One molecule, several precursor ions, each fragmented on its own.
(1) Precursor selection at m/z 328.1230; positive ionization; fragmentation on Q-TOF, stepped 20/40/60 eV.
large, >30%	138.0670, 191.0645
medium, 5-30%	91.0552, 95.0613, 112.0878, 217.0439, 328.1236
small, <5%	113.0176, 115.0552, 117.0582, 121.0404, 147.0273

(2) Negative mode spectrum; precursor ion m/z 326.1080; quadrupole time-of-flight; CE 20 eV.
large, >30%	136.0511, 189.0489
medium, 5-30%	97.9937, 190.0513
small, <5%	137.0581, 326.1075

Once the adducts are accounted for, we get 327.1157 from 328.1230 as [M+H]+, 327.1153 from 326.1080 as [M-H]-.
Question: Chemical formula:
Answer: C16H17N5OS
Question: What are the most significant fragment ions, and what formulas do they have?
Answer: from the [M+H]+ precursor, 217.0439 C11H9N2OS+, 191.0645 C10H11N2S+, 138.0670 C6H8N3O+, 112.0878 C5H10N3+, 91.0552 C7H7+
Question: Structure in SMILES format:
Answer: c1(NC(=O)Nc2c(C)n[nH]c2C)ncc(Cc2ccccc2)s1
